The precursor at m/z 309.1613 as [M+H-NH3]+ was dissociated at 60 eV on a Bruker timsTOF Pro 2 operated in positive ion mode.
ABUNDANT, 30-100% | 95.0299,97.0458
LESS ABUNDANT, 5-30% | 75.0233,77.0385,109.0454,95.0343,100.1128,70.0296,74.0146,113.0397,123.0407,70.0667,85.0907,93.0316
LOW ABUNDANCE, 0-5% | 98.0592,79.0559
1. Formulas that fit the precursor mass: C16H24FN3O3 (+1.2 ppm), C16H27N3O2S (-5.6 ppm), C24H23N (-7.6 ppm), C11H22F3N7O (-9.9 ppm); 27 CHNOPSFCl formulas within 10 ppm
2. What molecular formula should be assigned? C16H24FN3O3
3. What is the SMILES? CC(NC(N)=O)C(=O)NC(COc1ccccc1F)C(C)(C)C
